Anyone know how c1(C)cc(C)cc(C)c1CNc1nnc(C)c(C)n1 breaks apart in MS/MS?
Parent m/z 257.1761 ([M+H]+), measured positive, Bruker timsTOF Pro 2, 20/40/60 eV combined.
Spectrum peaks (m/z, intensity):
mz           int
=========================
257.177      5
137.083      10
133.102      100
131.086      2
125.083      3
118.078      4
117.071      7
115.055      4
105.071      12
103.055      2
91.055       8
79.055       2
77.040       3
CCS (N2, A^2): 161.0
